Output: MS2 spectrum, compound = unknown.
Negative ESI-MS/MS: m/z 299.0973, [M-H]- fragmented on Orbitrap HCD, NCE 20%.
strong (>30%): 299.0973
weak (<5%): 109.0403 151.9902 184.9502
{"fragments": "109.0403 C5H5N2O-", "formula": "C15H16N4OS", "groups": "amide, nitrile, thiophene, pyrazole", "name": "N-(3-cyano-6-methyl-4,5,6,7-tetrahydro-1-benzothiophen-2-yl)-1-methyl-1H-pyrazole-3-carboxamide", "smiles": "CC1CCc2c(sc(NC(=O)c3ccn(C)n3)c2C#N)C1"}
